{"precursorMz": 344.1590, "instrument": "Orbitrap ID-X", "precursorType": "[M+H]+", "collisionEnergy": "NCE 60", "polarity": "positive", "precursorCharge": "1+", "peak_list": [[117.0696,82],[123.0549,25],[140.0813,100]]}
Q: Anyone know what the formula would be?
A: C18H21N3O4
Q: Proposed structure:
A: COC(=O)C(Cc1c[nH]n(C)c1=O)NC(=O)C1Cc2ccccc2C1
